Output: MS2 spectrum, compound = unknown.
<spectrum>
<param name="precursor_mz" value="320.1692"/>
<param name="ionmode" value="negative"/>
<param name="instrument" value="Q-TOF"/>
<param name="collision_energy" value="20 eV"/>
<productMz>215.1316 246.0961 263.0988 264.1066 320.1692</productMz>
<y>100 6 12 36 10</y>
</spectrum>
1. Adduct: [M-H]-
2. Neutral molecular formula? C18H27NO2S
3. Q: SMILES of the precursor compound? CC(C)(C)S(=O)Cc1cccc(NC(=O)C2CCCCC2)c1
